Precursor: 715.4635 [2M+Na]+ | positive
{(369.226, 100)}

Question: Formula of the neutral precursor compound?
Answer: C19H30N4O2
Question: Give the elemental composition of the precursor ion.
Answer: C38H60N8NaO4+
Question: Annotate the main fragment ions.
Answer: 369.226 C19H30N4NaO2+
Question: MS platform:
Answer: Bruker timsTOF Pro 2
Question: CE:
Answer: 20 eV
Question: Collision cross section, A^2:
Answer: 270.7
